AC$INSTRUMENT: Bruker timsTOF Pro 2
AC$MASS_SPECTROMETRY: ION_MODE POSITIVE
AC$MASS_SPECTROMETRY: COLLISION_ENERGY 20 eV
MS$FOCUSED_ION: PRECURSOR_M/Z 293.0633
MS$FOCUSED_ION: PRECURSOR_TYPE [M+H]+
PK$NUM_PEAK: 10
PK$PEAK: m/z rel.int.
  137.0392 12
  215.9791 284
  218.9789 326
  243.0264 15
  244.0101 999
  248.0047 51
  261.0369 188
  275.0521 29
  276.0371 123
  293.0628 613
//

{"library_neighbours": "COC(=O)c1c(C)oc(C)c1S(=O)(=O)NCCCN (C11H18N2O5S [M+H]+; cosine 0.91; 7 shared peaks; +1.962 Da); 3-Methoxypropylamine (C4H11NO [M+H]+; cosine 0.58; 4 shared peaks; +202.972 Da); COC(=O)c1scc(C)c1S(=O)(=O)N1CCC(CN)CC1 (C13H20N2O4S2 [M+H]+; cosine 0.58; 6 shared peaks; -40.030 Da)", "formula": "C10H16N2O4S2", "precursor_ion": "C10H17N2O4S2+", "smiles": "COC(=O)c1scc(C)c1S(=O)(=O)NCCCN"}
